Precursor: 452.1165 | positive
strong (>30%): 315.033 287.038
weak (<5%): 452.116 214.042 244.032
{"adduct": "[M+H]+", "formula": "C24H19ClFN3O3", "precursor_ion": "C24H20ClFN3O3+", "rdbe": "16", "groups": "amide, benzene ring, pyrimidine, aryl fluoride, aryl chloride", "smiles": "CCOc1ccccc1NC(=O)Cn1c(=O)nc(-c2ccccc2F)c2cc(Cl)ccc21", "instrument": "Orbitrap ID-X", "collision_energy": "30% (normalized)"}
